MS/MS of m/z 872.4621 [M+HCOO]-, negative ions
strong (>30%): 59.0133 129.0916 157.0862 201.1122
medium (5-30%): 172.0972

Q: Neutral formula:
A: C42H69NO15
Q: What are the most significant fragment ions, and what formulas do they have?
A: 201.1122 C10H17O4-, 172.0972 C8H14NO3-, 157.0862 C8H13O3-, 129.0916 C7H13O2-, 59.0133 C2H3O2-
Q: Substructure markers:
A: 59.0133 = acetate or sugar cross-ring ion
Q: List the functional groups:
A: ester, lactone, aldehyde, alcohol, methoxy, tertiary amine
Q: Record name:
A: josamycin
Q: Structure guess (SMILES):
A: COC1C(OC(C)=O)CC(=O)OC(C)CC=CC=CC(O)C(C)CC(CC=O)C1OC1OC(C)C(OC2CC(C)(O)C(OC(=O)CC(C)C)C(C)O2)C(N(C)C)C1O
Q: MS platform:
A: Orbitrap ID-X
Q: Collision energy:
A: stepped or merged NCE 15/20/60
